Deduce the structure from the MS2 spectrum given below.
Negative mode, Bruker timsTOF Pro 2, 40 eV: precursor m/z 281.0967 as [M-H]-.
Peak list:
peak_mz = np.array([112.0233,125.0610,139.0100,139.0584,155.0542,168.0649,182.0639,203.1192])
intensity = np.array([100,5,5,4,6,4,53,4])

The [M-H]- assignment implies a neutral mass of 281.0967 + 1.0073 = 282.1040 Da.
Note: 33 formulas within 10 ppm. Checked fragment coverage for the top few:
C13H18N2O3S +0.6 ppm, 98%
C10H19FN2O4S -3.5 ppm, 98%
C7H19N6O2PS +4.2 ppm, 100%
Tie-break: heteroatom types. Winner C13H18N2O3S (+0.6 ppm, RDBE 6); runner-up C7H19N6O2PS needs more element kinds.
Product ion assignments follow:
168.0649 C8H10NO3-, loss of C5H7NS
139.0100 C6H5NOS-, loss of C7H12NO2
125.0610 C7H9O2-, loss of C6H8N2OS
112.0233 C5H6NS-, loss of C8H11NO3
Cleaved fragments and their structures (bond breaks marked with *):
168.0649 *C(=O)NC1(C(=O)O)CCCCC1
139.0100 *C(=O)c1cnc(CC)s1
125.0610 *C1(C(=O)O)CCCCC1
112.0233 *c1cnc(CC)s1
These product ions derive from CCc1ncc(C(=O)NC2(C(=O)O)CCCCC2)s1, molecular formula C13H18N2O3S.
